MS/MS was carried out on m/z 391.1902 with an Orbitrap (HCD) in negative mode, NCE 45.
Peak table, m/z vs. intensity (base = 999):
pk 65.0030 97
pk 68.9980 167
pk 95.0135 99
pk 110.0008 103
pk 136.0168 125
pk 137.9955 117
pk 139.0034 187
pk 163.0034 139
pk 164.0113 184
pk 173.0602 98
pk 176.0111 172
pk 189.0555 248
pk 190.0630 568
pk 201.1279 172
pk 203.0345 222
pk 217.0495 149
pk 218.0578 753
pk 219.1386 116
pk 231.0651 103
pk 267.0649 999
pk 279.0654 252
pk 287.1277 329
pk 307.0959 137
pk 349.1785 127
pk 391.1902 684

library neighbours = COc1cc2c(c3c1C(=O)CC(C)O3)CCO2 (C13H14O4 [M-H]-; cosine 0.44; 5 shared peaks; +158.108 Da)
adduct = [M-H]-
formula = C25H28O4
rdbe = 12
smiles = CC(C)=CCCC(C)=CCc1c(O)cc(O)c2c1OC(c1ccccc1)CC2=O
name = 8-[(2E)-3,7-dimethylocta-2,6-dienyl]-5,7-dihydroxy-2-phenyl-2,3-dihydrochromen-4-one
reported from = Helichrysum hyphocephalum, Boesenbergia rotunda
